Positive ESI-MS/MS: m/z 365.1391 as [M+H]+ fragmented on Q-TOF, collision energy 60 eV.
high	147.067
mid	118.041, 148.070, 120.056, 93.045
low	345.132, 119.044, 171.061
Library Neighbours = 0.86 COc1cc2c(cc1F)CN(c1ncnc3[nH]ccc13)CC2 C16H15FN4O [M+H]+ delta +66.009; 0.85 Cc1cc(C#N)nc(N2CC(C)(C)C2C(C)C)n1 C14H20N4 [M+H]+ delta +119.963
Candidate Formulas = C18H16F4N4 (+2.0 ppm), C13H19F3N6OS (+6.9 ppm), C14H27ClF2O4S (+8.7 ppm); 107 CHNOPSFCl formulas within 10 ppm
Formula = C18H16F4N4
Smiles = FC(F)(F)c1ccccc1C1(F)CCN(c2ncnc3[nH]ccc23)CC1
Name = 4-fluoro-1-{7H-pyrrolo[2,3-d]pyrimidin-4-yl}-4-[2-(trifluoromethyl)phenyl]piperidine
